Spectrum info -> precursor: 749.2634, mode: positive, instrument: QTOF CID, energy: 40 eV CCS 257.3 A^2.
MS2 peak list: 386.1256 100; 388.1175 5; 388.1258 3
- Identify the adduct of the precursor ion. [2M+Na]+
- Proposed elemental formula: C16H21N5O3S
- Give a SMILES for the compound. CC(Cn1cncn1)C(=O)N1CCN(S(=O)(=O)c2ccccc2)CC1
